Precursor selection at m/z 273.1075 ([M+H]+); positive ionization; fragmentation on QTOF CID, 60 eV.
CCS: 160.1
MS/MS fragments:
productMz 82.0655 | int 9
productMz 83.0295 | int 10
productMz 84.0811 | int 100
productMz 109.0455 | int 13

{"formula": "C12H17FN2O2S", "smiles": "Cc1c(F)cccc1S(=O)(=O)NC1CCCNC1"}
